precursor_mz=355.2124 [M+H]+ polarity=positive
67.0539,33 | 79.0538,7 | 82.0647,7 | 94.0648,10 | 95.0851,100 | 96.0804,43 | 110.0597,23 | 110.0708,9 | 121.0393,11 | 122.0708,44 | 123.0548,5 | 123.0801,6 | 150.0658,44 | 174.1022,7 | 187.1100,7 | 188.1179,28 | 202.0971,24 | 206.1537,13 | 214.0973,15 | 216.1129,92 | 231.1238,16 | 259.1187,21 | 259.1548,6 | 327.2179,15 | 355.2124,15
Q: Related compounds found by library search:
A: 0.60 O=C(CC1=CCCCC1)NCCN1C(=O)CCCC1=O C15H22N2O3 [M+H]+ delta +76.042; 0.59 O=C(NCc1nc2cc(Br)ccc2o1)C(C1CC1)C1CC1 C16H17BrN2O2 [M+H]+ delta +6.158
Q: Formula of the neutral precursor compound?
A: C20H26N4O2
Q: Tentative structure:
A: O=C(C1CCCC2CC21)N1CCC2(C1)CN(c1ncc3c(n1)COC3)C2
Q: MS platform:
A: Orbitrap ID-X
Q: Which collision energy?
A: 45% (normalized)
